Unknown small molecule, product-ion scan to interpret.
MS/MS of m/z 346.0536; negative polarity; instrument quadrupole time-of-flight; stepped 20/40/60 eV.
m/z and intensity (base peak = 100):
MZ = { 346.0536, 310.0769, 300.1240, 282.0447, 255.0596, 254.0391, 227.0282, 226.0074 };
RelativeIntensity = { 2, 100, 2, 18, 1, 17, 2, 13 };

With [M-H]- as the ion type, we get M = 346.0536 + 1.0073 = 347.0609.
Accurate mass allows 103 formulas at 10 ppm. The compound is C15H14ClN5OS (+0.3 ppm, 11 rings plus double bonds).
Main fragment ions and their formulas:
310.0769 C15H12N5OS-, loss of hydrogen chloride (ClH)
282.0447 C13H8N5OS-, loss of C2H5Cl
Compound: Cn1ncc(C=C(Cl)c2nc3sc4c(c3c(=O)[nH]2)CCCC4)n1; Formula: C15H14ClN5OS
